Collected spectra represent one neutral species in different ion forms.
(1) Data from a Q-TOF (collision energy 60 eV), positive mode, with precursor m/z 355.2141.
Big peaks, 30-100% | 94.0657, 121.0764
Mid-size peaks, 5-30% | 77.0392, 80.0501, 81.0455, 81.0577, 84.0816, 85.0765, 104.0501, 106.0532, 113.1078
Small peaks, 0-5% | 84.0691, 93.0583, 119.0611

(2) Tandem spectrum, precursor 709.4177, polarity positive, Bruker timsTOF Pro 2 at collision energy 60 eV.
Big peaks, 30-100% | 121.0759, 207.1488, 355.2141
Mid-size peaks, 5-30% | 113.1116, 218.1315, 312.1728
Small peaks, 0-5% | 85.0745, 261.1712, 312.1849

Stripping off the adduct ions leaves 354.2068 from 355.2141 as [M+H]+, 354.2052 from 709.4177 as [2M+H]+.
{"formula": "C20H26N4O2", "fragments": "from the [2M+H]+ precursor, 355.2141 C20H27N4O2+, 261.1712 C14H21N4O+, 207.1488 C12H19N2O+, 121.0759 C7H9N2+", "smiles": "O=C(C1CCc2[nH]ncc2C1)N1CCN(CCOc2ccccc2)CC1", "name": "5-[4-(2-phenoxyethyl)piperazine-1-carbonyl]-4,5,6,7-tetrahydro-1H-indazole"}
